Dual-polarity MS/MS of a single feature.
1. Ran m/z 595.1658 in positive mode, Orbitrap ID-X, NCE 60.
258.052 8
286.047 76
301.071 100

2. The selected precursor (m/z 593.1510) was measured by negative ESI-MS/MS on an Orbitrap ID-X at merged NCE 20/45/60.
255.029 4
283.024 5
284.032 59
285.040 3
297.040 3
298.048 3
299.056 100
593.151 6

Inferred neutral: 594.1585 from 595.1658 as [M+H]+, 594.1583 from 593.1510 as [M-H]-
{"formula": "C27H30O15", "fragments": "from the [M-H]- precursor, 299.056 C16H11O6-; 285.040 C15H9O6-; 284.032 C15H8O6-; 283.024 C15H7O6-; 255.029 C14H7O5-", "smiles": "C(O)C1OC(Oc2cc(O)c3c(=O)cc(-c4ccc(O)c(OC)c4)oc3c2)C(OC2OCC(O)(CO)C2O)C(O)C1O", "name": "3'-Methoxyapiin", "reported_from": "Apium graveolens"}
